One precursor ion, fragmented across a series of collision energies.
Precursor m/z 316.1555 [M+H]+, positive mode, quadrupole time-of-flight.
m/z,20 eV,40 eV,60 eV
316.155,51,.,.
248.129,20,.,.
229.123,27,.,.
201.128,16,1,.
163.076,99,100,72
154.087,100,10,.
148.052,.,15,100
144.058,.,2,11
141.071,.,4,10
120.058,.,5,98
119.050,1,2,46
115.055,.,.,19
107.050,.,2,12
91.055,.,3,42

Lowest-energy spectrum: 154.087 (C8H12NO2+) on top. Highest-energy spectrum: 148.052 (C9H8O2+) on top.
FRAGMENTS	248.129 C14H18NO3+, 163.076 C10H11O2+, 154.087 C8H12NO2+, 148.052 C9H8O2+, 144.058 C10H8O+, 120.058 C8H8O+, 119.050 C8H7O+, 115.055 C9H7+
FORMULA	C18H21NO4
SMILES	CC(C)c1ccc(C(=O)N2CCOC(c3ccco3)C2)c(O)c1
